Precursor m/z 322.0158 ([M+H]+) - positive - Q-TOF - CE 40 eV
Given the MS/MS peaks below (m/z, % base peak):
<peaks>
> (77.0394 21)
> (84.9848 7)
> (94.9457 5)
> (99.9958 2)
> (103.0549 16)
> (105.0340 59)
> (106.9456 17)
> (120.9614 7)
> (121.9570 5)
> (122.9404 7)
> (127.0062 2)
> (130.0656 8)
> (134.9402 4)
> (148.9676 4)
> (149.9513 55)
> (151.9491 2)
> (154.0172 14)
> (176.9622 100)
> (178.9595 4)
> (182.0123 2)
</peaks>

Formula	C14H9Cl2N3O2
Smiles	O=c1c(Cl)c(Cl)cnn1Cc1cc(-c2ccccc2)on1
